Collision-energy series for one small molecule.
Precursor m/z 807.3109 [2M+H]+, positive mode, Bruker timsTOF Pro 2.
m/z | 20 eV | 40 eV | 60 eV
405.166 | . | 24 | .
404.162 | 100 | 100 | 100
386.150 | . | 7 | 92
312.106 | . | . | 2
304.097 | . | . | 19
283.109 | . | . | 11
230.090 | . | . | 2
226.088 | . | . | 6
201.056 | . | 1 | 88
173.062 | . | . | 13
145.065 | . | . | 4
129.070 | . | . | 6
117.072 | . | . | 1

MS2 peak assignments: 404.162 C23H22N3O4+; 386.150 C23H20N3O3+; 201.056 C12H9O3+. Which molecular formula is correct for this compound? C23H21N3O4. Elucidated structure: Cc1ccc2c(=O)cc(C(=O)Nc3c(C)n(C)n(-c4ccccc4)c3=O)oc2c1C.
